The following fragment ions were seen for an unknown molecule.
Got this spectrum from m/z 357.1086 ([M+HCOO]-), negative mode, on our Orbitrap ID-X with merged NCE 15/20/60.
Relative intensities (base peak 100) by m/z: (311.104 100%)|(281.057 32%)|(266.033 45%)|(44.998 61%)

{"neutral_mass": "312.1110", "precursor_ion": "C18H17N2O6-", "fragments": "311.104 C17H15N2O4-, 281.057 C15H9N2O4-", "neutral_losses": "CH2O2 (formic acid from the adduct) to 311.104", "formula": "C17H16N2O4", "rdbe": "11", "groups": "amide; methoxy; benzene ring", "smiles": "COc1ccc(-c2nc3ccc(NC(C)=O)cc3o2)cc1OC"}
